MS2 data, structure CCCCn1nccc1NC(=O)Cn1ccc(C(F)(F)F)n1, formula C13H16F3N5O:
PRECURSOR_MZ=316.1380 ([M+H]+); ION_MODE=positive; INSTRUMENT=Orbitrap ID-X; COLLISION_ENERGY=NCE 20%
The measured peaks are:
316.138/1.000
260.075/0.476
124.051/0.179
84.056/0.132
240.069/0.102
242.065/0.064
238.074/0.054
152.118/0.036
96.056/0.025
149.032/0.025
